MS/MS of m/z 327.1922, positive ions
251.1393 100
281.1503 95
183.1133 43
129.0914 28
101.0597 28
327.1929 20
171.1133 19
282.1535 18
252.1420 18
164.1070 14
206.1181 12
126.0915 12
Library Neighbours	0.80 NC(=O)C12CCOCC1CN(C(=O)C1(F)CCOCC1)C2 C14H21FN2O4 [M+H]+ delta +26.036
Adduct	[M+H]+
Formula	C16H26N2O5
Fragments	281.1503 C14H21N2O4+; 251.1393 C13H19N2O3+; 183.1133 C9H15N2O2+
Smiles	CCOC1(C(=O)N2CC3COCCC3(C(N)=O)C2)CCOCC1
Instrument	Bruker timsTOF Pro 2
Collision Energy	20/40/60 eV combined
Ccs	171.3
